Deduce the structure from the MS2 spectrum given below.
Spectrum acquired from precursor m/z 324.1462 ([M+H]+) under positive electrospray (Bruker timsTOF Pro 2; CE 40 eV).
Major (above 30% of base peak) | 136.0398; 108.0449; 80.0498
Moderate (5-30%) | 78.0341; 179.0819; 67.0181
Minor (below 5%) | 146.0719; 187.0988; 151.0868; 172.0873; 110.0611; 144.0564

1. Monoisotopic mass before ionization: 323.1382
2. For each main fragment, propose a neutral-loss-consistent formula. 136.0398 C7H6NO2+, 108.0449 C6H6NO+, 80.0498 C5H6N+
3. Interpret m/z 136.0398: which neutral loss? C10H12N4
4. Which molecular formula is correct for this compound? C17H17N5O2
5. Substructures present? amide, nitrile, pyridine, piperazine
6. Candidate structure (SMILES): Cn1ccc(C(=O)N2CCN(c3cc(C#N)ccn3)CC2)cc1=O
7. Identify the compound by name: 2-[4-(1-methyl-2-oxo-1,2-dihydropyridine-4-carbonyl)piperazin-1-yl]pyridine-4-carbonitrile
